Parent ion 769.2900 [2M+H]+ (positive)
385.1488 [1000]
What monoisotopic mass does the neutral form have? 384.1409. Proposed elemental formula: C17H19F3N4O3. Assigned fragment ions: 385.1488 C17H20F3N4O3+. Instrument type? Bruker timsTOF Pro 2. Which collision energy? 20 eV. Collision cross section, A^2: 261.3.
